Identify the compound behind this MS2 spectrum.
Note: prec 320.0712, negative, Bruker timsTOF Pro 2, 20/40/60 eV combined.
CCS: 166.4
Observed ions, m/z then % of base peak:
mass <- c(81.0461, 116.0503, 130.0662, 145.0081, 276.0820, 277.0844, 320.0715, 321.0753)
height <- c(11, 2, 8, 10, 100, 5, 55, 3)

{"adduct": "[M-H]-", "neutral_mass": "321.0783", "precursor_ion": "C14H14N3O4S-", "fragments": "276.0820 C13H14N3O2S-; 145.0081 C4H5N2O2S-; 130.0662 C9H8N-; 81.0461 C4H5N2-", "neutral_losses": "CO2 (carbon dioxide) to 276.0820", "formula": "C14H15N3O4S", "rdbe": "9", "groups": "carboxylic acid, aniline nitrogen, sulfonamide, benzene ring, pyrazole", "smiles": "Cn1ccc(S(=O)(=O)N2CC(CC(=O)O)c3ccccc32)n1"}
